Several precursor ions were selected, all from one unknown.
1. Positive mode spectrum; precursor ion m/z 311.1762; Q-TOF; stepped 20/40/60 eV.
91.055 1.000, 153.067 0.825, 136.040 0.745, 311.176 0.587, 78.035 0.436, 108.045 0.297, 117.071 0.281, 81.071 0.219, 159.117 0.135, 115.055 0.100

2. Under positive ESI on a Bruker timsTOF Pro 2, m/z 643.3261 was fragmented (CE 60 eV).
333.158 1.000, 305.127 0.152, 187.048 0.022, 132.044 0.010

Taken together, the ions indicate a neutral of 310.1689 from 311.1762 as [M+H]+, 310.1684 from 643.3261 as [2M+Na]+.
Formula	C19H22N2O2
Fragments	from the [M+H]+ precursor, 153.067 C7H9N2O2+; 136.040 C7H6NO2+; 108.045 C6H6NO+; 91.055 C7H7+; 78.035 C5H4N+
Smiles	O(C)c1cccnc1C(=O)NC(C)C1(c2ccccc2)CCC1
Name	3-methoxy-N-[1-(1-phenylcyclobutyl)ethyl]pyridine-2-carboxamide
